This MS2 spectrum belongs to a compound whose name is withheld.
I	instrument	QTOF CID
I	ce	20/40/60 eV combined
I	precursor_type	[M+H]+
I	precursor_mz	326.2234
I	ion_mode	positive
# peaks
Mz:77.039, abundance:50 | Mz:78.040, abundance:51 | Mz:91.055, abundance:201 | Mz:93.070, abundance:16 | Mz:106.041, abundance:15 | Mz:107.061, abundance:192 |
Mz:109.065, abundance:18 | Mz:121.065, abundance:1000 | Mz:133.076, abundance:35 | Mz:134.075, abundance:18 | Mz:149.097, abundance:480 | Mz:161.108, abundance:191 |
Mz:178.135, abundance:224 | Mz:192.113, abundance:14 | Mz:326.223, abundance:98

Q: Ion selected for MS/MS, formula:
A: C20H28N3O+
Q: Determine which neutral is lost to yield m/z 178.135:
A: C10H12O
Q: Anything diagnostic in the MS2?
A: 91.055 = benzyl/tropylium; 77.039 = phenyl
Q: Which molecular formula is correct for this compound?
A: C20H27N3O
Q: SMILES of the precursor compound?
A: CCC(NC1CCN(c2ccccn2)CC1)c1cccc(OC)c1
